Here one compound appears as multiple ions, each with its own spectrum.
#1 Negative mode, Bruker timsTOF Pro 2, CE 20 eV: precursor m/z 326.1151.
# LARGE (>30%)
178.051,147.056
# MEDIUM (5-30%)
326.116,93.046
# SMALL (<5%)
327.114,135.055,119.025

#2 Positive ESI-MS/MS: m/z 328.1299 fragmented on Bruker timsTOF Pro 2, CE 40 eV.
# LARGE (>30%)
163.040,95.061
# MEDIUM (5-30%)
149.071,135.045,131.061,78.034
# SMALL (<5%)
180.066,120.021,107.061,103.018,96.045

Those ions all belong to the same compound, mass 327.1224 from 326.1151 as [M-H]-, 327.1226 from 328.1299 as [M+H]+.
What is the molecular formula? C17H17N3O4
What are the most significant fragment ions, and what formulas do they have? from the [M-H]- precursor, 178.051 C9H8NO3-; 147.056 C8H7N2O-; 93.046 C5H5N2-
Compound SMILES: COC(=O)c1cccc(C(=O)NCCC(=O)Nc2ccccn2)c1
